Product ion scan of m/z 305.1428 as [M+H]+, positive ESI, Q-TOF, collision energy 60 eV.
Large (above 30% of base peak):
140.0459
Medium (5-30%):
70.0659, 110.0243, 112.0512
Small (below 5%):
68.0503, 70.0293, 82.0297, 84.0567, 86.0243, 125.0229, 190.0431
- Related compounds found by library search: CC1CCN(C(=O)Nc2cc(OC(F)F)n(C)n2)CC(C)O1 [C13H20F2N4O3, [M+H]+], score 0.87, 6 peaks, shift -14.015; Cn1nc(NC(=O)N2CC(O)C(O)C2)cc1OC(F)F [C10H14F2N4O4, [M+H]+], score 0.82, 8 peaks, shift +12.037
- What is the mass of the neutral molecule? 304.1347
- Based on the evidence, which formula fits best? C12H18F2N4O3
- Give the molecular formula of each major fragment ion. 140.0459 C5H6N3O2+, 70.0659 C4H8N+, 68.0503 C4H6N+
- What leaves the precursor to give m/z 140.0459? C7H13F2NO
- Do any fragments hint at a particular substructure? 70.0659 = pyrrolinium (proline/pyrrolidine immonium)
- how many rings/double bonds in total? 5
- Notes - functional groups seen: urea, pyrrolidine, pyrazole
- Can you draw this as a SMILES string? CCOC1CCN(C(=O)Nc2cc(OC(F)F)n(C)n2)C1
